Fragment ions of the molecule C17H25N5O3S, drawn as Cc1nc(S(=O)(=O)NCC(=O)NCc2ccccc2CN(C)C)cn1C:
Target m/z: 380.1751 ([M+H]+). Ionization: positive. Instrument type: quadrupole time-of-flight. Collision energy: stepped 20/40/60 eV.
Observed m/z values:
+++ (30-100%): 380.1757. ++ (5-30%): 159.0226, 97.0763, 118.0654, 105.0701, 143.0277, 335.1174, 188.0491, 101.0171, 120.0813, 148.1125, 132.0812.
